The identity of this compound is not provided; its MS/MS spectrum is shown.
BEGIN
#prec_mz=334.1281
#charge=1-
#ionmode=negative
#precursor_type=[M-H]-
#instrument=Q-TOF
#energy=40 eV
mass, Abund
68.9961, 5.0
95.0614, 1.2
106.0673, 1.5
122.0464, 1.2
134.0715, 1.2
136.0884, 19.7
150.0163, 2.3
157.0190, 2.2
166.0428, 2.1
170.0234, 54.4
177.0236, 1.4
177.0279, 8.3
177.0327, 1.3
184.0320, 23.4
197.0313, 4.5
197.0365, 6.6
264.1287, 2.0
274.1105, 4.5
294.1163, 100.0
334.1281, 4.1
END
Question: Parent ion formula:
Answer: C16H15F3N5-
Question: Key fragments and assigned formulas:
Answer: 294.1163 C16H13FN5-, 170.0234 C8H3F3N-, 136.0884 C7H10N3-
Question: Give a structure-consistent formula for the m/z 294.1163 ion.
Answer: C16H13FN5-
Question: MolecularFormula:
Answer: C16H16F3N5
Question: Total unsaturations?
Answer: 10
Question: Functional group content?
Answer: aniline nitrogen; nitrile; benzene ring; trifluoromethyl
Question: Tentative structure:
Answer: N#Cc1ccc(C(F)(F)F)c(NCc2nnc3n2CCCCC3)c1
